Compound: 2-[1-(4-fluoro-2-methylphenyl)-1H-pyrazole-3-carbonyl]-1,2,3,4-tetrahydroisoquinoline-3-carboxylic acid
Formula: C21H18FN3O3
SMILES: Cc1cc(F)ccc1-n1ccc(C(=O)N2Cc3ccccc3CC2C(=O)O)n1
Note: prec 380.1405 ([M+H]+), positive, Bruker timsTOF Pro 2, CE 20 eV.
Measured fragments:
tall: 203.0624; 334.1364; 380.1419. medium: 132.0815. short: 362.1308; 221.0731.
CCS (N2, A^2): 190.0
